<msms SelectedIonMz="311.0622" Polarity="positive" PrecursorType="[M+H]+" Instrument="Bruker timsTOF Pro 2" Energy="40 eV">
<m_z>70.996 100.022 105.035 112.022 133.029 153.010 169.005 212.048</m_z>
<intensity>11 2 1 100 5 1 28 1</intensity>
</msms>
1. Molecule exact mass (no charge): 310.0543
2. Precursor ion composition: C14H16ClN2O2S+
3. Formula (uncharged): C14H15ClN2O2S
4. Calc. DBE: 8
5. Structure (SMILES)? Cc1ncc(CN(C)Cc2cccc(C(=O)O)c2Cl)s1
